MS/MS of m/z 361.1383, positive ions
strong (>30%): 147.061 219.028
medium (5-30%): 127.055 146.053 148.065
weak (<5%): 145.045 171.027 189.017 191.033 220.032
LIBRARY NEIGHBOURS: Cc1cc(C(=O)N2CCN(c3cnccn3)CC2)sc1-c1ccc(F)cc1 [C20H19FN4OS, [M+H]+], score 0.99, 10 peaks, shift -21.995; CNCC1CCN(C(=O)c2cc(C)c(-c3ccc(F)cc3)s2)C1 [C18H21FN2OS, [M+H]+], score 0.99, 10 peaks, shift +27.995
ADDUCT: [M+H]+
FORMULA: C19H21FN2O2S
SMILES: Cc1cc(C(=O)N2CCC(CC(N)=O)CC2)sc1-c1ccc(F)cc1
INSTRUMENT: Bruker timsTOF Pro 2
COLLISION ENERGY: 60 eV
CCS: 273.4
